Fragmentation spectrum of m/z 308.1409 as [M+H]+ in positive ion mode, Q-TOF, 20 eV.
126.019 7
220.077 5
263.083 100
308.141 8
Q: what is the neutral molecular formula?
C15H18FN3O3
What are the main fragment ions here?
263.083 C13H12FN2O3+; 126.019 C5H4NO3+
Detected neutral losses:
C2H7N (dimethylamine or ethylamine) to 263.083
Structure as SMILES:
COc1cc(C(=O)NCC(c2cccc(F)c2)N(C)C)on1
Putative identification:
N-[2-(dimethylamino)-2-(3-fluorophenyl)ethyl]-3-methoxy-1,2-oxazole-5-carboxamide
